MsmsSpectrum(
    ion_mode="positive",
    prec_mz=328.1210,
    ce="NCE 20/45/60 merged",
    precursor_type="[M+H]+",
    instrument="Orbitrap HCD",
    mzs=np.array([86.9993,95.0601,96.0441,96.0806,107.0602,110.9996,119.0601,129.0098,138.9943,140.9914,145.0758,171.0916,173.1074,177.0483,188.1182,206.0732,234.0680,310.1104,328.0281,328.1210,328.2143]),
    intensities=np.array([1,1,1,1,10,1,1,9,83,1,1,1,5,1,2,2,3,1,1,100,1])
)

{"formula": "C18H18ClN3O", "smiles": "O=C(c1cccc(Cl)c1)N1CCC2CN(c3ccccn3)CC21"}
